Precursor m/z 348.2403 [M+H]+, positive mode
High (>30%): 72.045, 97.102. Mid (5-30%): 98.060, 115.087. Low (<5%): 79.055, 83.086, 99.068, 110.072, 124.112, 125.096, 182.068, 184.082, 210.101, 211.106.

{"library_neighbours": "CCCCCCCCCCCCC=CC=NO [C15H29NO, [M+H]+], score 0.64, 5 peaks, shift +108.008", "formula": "C18H29N5O2", "precursor_ion": "C18H30N5O2+", "fragments": "115.087 C5H11N2O+, 110.072 C5H8N3+, 98.060 C5H8NO+, 97.102 C7H13+, 83.086 C6H11+, 72.045 C3H6NO+", "smiles": "C(Cn1cnnc1C1CC1)NC(=O)C(C)NC(=O)CC1CCCCC1", "instrument": "Bruker timsTOF Pro 2", "collision_energy": "60 eV", "ccs": "185.4"}
